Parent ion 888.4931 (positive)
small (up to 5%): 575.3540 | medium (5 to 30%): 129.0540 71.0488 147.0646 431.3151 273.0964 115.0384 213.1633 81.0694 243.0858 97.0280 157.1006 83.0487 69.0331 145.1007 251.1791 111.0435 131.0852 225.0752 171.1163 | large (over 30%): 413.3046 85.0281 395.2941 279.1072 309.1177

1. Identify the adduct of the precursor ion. [M+NH4]+
2. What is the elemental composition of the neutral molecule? C44H70O17
3. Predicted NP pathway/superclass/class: Terpenoids; Steroids
4. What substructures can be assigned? alcohol; glycoside; steroid-type tetracycle
5. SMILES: CC1CCC2(OC1)OC1CC3C4CC=C5CC(OC6OC(CO)C(OC7OC(CO)C(O)C7O)C(O)C6OC6OC(C)C(O)C(O)C6O)CCC5(C)C4CCC3(C)C1(O)C2C
6. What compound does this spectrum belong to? PolyphyllinH
7. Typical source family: Melanthiaceae
8. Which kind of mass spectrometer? Orbitrap ID-X, MSn scans merged into one pseudo-MS2
9. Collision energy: NCE 15/20/40/60 merged
